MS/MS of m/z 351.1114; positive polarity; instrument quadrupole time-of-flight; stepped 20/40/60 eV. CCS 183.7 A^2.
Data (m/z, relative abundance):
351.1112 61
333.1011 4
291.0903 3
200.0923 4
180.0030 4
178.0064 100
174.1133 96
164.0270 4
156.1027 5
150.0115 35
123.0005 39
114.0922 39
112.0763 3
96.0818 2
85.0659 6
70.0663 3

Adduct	[M+H]+
Formula	C17H19ClN2O4
Groups	carboxylic acid; amide; benzene ring; indole; aryl chloride
Smiles	O=C(O)CCN(CC1CCCO1)C(=O)c1cc2ccc(Cl)cc2[nH]1
